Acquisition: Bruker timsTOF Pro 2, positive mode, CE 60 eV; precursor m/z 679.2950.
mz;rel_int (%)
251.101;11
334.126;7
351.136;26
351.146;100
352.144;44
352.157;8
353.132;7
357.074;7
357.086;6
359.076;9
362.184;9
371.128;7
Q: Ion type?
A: [2M+Na]+
Q: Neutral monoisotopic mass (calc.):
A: 328.1535
Q: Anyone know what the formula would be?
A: C17H20N4O3
